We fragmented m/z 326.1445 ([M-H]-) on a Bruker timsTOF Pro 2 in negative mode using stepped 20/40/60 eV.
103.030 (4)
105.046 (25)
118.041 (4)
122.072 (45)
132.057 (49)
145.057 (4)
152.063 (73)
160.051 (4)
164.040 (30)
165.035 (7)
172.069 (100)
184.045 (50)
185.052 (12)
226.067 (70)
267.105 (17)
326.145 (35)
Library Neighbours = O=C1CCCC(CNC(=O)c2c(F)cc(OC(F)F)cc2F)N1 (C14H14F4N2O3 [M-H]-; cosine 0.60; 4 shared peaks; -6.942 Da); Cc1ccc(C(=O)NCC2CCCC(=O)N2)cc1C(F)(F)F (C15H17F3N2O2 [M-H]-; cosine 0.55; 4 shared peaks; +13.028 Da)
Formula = C14H19F2N5O2
Fragments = 267.105 C12H13F2N4O-; 122.072 C6H8N3-; 105.046 C6H5N2-
Smiles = CC(=O)NC(C)(C)c1noc(Cc2c(C)nn(C(F)F)c2C)n1
